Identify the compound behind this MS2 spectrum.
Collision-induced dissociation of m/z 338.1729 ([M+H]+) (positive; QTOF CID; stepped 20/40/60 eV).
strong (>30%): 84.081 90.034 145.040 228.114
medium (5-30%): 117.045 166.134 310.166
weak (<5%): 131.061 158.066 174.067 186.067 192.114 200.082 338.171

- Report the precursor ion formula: C17H20N7O+
- Main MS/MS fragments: 228.114 C13H14N3O+; 145.040 C8H5N2O+; 90.034 C6H4N+
- Best-fit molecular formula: C17H19N7O
- SMILES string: Cc1cnn(CC2CCCN2C(=O)c2ccccc2-n2cnnn2)c1
